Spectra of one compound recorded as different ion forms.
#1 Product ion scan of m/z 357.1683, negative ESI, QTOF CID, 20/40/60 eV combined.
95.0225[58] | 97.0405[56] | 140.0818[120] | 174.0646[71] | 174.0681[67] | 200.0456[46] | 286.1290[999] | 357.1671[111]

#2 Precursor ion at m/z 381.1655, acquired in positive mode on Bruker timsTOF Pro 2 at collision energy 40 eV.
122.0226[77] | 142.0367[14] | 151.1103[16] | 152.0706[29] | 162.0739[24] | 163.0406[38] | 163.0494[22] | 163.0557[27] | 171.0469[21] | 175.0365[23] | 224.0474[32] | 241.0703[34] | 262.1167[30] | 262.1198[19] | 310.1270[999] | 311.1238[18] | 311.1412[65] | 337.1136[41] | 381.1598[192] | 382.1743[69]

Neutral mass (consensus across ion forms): 358.1756 from 357.1683 as [M-H]-; 358.1763 from 381.1655 as [M+Na]+
FORMULA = C17H22N6O3
FRAGMENTS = from the [M-H]- precursor, 286.1290 C14H16N5O2-; 200.0456 C10H6N3O2-; 174.0681 C9H8N3O-; 140.0818 C6H10N3O-; 97.0405 C4H5N2O-
SMILES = CCNC(=O)N1CCC(NC(=O)CCc2nc(-c3ccccn3)no2)C1
